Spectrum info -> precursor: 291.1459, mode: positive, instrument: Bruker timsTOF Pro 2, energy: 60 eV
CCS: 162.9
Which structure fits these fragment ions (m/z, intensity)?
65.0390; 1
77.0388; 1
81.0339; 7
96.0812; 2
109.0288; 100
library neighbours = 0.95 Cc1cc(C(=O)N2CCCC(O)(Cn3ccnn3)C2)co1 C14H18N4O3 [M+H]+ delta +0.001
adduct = [M+H]+
candidate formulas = C14H18N4O3 (+2.5 ppm), C12H15FN8 (-6.0 ppm), C9H18F4N4O2 (+7.0 ppm), C13H22O7 (+7.1 ppm); 19 CHNOPSFCl formulas within 10 ppm
formula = C14H18N4O3
fragments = 109.0288 C6H5O2+, 81.0339 C5H5O+
smiles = Cc1ccoc1C(=O)N1CCCC(O)(Cn2ccnn2)C1
